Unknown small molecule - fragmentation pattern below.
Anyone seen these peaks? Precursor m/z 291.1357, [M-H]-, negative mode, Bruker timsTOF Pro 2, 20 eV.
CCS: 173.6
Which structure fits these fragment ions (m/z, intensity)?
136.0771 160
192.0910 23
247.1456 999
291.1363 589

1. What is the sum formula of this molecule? C15H20N2O4
2. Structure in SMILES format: CC(C)c1cc(C(=O)N2CC(C)C(C(=O)O)C2)cc(O)n1
3. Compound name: rac-(3R,4R)-1-[2-hydroxy-6-(propan-2-yl)pyridine-4-carbonyl]-4-methylpyrrolidine-3-carboxylic acid
